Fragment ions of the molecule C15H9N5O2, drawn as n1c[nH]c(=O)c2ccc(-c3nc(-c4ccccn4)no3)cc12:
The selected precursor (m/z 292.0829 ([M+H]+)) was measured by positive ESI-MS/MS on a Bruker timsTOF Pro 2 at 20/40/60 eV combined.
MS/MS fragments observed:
	90.035/15
	118.030/100
	145.040/24 [C8H5N2O+]
	173.035/66
	292.083/81 [C15H10N5O2+]
